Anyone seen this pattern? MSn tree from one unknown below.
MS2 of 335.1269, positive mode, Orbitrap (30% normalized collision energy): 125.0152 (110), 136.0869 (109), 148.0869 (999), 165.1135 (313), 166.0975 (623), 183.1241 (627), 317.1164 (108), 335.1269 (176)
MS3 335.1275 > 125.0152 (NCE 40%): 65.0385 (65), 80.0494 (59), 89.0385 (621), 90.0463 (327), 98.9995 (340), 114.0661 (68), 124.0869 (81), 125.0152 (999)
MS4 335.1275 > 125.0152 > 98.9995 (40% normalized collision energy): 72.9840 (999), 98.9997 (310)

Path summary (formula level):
C16H20ClN4O2+ -(C9H14N4O2)-> C7H6Cl+ -(C2H2)-> C5H4Cl+
Q: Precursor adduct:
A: [M+H]+
Q: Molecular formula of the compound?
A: C16H19ClN4O2
Q: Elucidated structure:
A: Clc1ccccc1CC(=O)NCC1CCC(c2n[nH]c(C)n2)O1
